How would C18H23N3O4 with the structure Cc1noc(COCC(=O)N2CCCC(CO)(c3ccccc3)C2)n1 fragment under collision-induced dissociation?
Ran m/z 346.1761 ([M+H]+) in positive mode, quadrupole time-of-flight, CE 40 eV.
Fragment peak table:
186.128: 341 "C13H16N+"; 174.128: 422 "C12H16N+"; 173.120: 53 "C12H15N+"; 172.113: 39 "C12H14N+"; 157.102: 53 "C12H13+"; 155.045: 47 "C6H7N2O3+"; 142.078: 31 "C11H10+"; 131.085: 35 "C10H11+"; 129.070: 227 "C10H9+"; 127.051: 1000 "C5H7N2O2+"; 115.053: 53 "C9H7+"; 113.035: 26 "C4H5N2O2+"; 97.040: 815 "C4H5N2O+"; 91.055: 602 "C7H7+"; 82.066: 84 "C5H8N+"; 69.045: 158 "C3H5N2+"
Collision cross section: 181.5
